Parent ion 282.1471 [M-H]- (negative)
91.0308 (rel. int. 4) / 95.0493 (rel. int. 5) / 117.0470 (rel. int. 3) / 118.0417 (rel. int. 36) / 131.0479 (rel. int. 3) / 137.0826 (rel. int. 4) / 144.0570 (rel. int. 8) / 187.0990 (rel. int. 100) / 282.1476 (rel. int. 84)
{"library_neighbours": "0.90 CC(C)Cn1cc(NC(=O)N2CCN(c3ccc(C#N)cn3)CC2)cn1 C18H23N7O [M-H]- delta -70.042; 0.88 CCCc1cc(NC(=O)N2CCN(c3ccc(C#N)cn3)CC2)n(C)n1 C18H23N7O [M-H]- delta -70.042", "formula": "C14H17N7", "fragments": "187.0990 C10H11N4-; 144.0570 C8H6N3-; 118.0417 C6H4N3-; 95.0493 C4H5N3-; 91.0308 C5H3N2-", "name": "6-{4-[(5-methyl-1H-1,2,4-triazol-3-yl)methyl]piperazin-1-yl}pyridine-3-carbonitrile", "smiles": "Cc1nc(CN2CCN(c3ccc(C#N)cn3)CC2)n[nH]1", "instrument": "Bruker timsTOF Pro 2", "collision_energy": "stepped 20/40/60 eV", "ccs": "173.4"}
